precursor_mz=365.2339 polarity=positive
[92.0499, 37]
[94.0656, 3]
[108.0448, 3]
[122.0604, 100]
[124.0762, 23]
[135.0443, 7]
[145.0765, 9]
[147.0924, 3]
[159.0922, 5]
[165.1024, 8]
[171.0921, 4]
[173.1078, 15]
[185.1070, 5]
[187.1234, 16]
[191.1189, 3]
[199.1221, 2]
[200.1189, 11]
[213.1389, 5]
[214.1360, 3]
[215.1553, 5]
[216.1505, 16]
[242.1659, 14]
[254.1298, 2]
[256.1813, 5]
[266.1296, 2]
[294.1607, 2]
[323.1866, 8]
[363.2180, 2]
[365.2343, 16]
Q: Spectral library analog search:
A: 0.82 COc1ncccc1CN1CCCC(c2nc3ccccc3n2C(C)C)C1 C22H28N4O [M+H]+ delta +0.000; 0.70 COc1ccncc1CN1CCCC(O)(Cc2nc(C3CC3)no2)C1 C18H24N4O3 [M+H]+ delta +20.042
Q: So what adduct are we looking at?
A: [M+H]+
Q: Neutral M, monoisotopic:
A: 364.2263
Q: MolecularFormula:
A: C22H28N4O
Q: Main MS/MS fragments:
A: 216.1505 C13H18N3+, 187.1234 C12H15N2+, 124.0762 C7H10NO+, 122.0604 C7H8NO+, 92.0499 C6H6N+
Q: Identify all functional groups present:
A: methoxy, tertiary amine, benzene ring, pyridine, piperidine, imidazole
Q: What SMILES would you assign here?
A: COc1ccncc1CN1CCCC(c2nc3ccccc3n2C(C)C)C1
Q: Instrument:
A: Bruker timsTOF Pro 2
Q: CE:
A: 40 eV
Q: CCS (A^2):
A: 188.5
